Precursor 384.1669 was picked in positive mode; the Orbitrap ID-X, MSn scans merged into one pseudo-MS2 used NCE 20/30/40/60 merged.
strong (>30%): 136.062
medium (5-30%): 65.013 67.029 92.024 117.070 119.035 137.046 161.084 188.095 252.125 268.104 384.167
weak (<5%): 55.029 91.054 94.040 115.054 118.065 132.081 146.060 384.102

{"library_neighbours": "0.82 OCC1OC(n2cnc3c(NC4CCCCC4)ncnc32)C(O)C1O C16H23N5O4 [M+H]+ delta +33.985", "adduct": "[M+H]+", "formula": "C19H21N5O4", "diagnostic_ions": "136.062 = protonated adenine, 91.054 = benzyl/tropylium", "smiles": "n1cnc2c(ncn2C2OC(CO)C(O)C2O)c1NC1CCc2ccccc21"}
